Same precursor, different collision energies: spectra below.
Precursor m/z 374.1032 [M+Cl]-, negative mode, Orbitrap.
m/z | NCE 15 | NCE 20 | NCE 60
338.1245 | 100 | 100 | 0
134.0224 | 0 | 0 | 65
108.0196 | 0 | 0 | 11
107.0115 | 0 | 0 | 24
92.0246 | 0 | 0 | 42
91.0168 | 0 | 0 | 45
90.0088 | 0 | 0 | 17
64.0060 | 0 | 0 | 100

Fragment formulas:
338.1245 C17H16N5O3-
Predicted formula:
C17H17N5O3
Connectivity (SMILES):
CCOc1nccn2c(CNC(=O)c3ccc(C(C)=O)cc3)nnc12
